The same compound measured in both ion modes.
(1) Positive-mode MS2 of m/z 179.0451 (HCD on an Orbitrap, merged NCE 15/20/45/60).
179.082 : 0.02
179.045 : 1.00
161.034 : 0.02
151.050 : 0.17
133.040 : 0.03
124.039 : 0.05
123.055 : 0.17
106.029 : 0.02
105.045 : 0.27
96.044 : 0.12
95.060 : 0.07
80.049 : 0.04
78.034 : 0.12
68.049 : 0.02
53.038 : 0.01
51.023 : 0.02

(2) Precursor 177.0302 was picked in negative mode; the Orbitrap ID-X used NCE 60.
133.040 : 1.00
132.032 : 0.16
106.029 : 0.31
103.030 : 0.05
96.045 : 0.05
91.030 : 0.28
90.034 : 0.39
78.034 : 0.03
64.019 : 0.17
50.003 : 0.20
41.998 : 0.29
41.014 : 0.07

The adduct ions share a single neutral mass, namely 178.0378 from 179.0451 as [M+H]+; 178.0375 from 177.0302 as [M-H]-.
Q: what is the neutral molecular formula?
C8H6N2O3
Assign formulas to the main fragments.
from the [M+H]+ precursor, 151.050 C7H7N2O2+; 123.055 C6H7N2O+; 105.045 C6H5N2+; 96.044 C5H6NO+; 78.034 C5H4N+
Give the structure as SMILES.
O=C1Cc2c(C(=O)O)ccnc2N1
